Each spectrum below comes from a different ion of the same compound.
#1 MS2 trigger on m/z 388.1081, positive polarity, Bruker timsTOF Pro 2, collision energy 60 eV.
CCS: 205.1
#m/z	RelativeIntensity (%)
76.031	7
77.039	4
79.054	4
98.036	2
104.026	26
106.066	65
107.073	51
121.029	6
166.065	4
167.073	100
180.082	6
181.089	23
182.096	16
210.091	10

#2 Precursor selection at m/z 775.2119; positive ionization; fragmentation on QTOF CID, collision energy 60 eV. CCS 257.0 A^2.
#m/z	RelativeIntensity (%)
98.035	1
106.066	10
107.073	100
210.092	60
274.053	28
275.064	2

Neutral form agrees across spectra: 387.1008 from 388.1081 as [M+H]+, 387.1023 from 775.2119 as [2M+H]+.
FORMULA: C17H17N5O4S
FRAGMENTS: from the [M+H]+ precursor, 107.073 C7H9N+; 106.066 C7H8N+; 79.054 C6H7+; 77.039 C6H5+; 76.031 C6H4+
SMILES: Cc1ccc(NS(=O)(=O)c2ccc(C(=O)NCc3n[nH]c(=O)[nH]3)cc2)cc1
